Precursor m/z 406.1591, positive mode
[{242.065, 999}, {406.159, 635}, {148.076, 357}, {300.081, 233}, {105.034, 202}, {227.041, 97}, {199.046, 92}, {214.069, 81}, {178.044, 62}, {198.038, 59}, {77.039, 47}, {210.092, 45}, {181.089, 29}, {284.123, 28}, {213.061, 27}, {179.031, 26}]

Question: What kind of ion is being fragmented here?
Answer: [M+H]+
Question: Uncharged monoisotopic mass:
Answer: 405.1511
Question: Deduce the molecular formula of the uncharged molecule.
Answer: C23H23N3O2S
Question: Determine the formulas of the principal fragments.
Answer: 242.065 C14H12NOS+, 148.076 C9H10NO+, 105.034 C7H5O+
Question: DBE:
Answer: 14
Question: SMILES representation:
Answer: Cc1ccc(C)c(Sc2ncccc2C(=O)NCCNC(=O)c2ccccc2)c1
Question: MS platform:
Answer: Bruker timsTOF Pro 2
Question: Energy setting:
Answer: stepped 20/40/60 eV
Question: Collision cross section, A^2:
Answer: 203.5
